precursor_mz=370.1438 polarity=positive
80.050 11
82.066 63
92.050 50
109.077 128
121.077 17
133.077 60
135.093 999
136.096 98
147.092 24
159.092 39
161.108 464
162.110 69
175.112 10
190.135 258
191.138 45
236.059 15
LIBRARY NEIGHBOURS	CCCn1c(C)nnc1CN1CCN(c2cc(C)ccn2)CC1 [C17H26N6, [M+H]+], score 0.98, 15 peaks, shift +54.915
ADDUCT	[M+H]+
CANDIDATE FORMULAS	C10H22F3N3O8 (+1.7 ppm), C19H20ClN5O (+2.4 ppm), C13H24ClF4NO4 (+9.5 ppm), C19H25ClFNOS (+9.7 ppm), C10H21F2N9S2 (+9.7 ppm); 87 CHNOPSFCl formulas within 10 ppm
FORMULA	C19H20ClN5O
FRAGMENTS	159.092 C10H11N2+; 109.077 C6H9N2+; 92.050 C6H6N+; 82.066 C5H8N+
SMILES	Cc1ccnc(N2CCN(Cc3nc4ccc(Cl)cc4c(=O)[nH]3)CC2)c1
INSTRUMENT	Bruker timsTOF Pro 2
COLLISION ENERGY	40 eV
CCS	191.2
